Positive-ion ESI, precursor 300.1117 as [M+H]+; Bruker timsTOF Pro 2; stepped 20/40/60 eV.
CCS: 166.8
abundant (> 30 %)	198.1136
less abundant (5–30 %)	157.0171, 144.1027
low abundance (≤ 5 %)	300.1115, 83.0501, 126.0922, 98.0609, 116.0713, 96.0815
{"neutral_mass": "299.1037", "precursor_ion": "C13H19ClN3O3+", "fragments": "198.1136 C10H16NO3+; 157.0171 C6H6ClN2O+; 144.1027 C7H14NO2+; 126.0922 C7H12NO+; 83.0501 C5H7O+", "formula": "C13H18ClN3O3", "rdbe": "6", "groups": "amide, morpholine, pyrazole, aryl chloride", "smiles": "O1CCN(C(=O)CCn2cc(Cl)cn2)C2(CCOC2)C1"}
